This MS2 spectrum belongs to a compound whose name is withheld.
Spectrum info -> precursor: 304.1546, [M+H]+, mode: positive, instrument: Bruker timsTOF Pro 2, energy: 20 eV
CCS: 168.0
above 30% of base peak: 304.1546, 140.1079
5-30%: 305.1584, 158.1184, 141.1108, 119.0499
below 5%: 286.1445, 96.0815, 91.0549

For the [M+H]+ case the neutral comes to 304.1546 - 1.0073 = 303.1473 Da.
Taking C17H21NO4 from the 23 candidates at 10 ppm (+0.9 ppm error, RDBE 8).
Can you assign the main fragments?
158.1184 C8H16NO2+, loss of C9H6O2
140.1079 C8H14NO+, loss of C9H8O3
119.0499 C8H7O+, loss of C9H15NO3
Candidate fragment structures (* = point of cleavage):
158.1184 *N1CCCC(CCC(=O)O)C1
119.0499 *C1COc2ccccc21
Structure: c1ccc2c(c1)OCC2C(=O)N1CCCC(CCC(=O)O)C1 (C17H21NO4).
